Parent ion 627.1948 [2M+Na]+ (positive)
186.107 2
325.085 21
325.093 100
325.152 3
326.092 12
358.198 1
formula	C14H14N4O4
precursor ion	C28H28N8NaO8+
instrument	Bruker timsTOF Pro 2
collision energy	20 eV
